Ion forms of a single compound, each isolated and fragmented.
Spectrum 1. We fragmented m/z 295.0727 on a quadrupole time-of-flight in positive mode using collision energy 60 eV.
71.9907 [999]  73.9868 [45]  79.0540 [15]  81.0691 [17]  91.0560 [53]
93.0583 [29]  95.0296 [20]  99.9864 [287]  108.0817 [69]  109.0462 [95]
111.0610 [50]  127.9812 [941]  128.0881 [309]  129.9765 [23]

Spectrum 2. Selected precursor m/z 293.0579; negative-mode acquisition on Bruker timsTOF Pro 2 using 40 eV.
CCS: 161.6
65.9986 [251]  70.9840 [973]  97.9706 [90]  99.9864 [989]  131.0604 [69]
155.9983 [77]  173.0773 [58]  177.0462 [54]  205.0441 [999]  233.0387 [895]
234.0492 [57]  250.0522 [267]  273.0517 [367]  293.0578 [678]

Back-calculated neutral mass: 294.0654 from 295.0727 as [M+H]+, 294.0652 from 293.0579 as [M-H]-.
State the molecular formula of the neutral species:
C11H13F3N2O2S
Main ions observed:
from the [M-H]- precursor, 273.0517 C11H11F2N2O2S-; 233.0387 C11H9N2O2S-; 205.0441 C10H9N2OS-; 99.9864 C3H2NOS-; 70.9840 C2HNS-
Give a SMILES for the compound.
CC1(C)C(C(F)(F)F)CCN1C(=O)c1csc(=O)[nH]1
